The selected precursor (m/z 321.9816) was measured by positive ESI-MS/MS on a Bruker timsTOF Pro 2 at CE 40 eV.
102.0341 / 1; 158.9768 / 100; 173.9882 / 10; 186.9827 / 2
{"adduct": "[M+H]+", "candidate_formulas": "C10H9Cl2N3O3S (+0.5 ppm), C8H14Cl2NO4PS (-4.7 ppm), C9H3F4N5S2 (-7.1 ppm), C10H6Cl2FN3O4 (+7.4 ppm); 65 CHNOPSFCl formulas within 10 ppm", "formula": "C10H9Cl2N3O3S", "fragments": "158.9768 C7H5Cl2+", "smiles": "Cc1nc(NS(=O)(=O)Cc2ccc(Cl)cc2Cl)no1"}
